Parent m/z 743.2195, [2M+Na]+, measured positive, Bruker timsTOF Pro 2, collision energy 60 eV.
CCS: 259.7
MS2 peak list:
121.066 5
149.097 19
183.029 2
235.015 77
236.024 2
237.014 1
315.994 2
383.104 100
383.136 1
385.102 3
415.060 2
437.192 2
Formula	C18H20N2O4S
Fragments	149.097 C10H13O+; 121.066 C8H9O+
Groups	sulfonamide; benzene ring
Smiles	CCOc1cccc(C(C)NS(=O)(=O)Cc2noc3ccccc23)c1
Name	1-(1,2-benzoxazol-3-yl)-N-[1-(3-ethoxyphenyl)ethyl]methanesulfonamide
